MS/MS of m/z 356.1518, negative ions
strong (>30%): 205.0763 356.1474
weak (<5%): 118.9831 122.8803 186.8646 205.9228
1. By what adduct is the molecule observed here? [M-H]-
2. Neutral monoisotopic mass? 357.1590
3. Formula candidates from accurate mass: C21H19N5O (+0.3 ppm), C10H21F2N7O5 (+5.2 ppm), C9H25ClN9O2P (+9.4 ppm); 55 CHNOPSFCl formulas within 10 ppm
4. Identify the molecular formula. C21H19N5O
5. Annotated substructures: amide; benzene ring; pyridine; pyrazole
6. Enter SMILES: CC(Cn1cccn1)NC(=O)c1cc(-c2ccncc2)nc2ccccc12
7. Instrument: Bruker timsTOF Pro 2
8. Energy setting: 20 eV
9. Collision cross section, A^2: 196.6
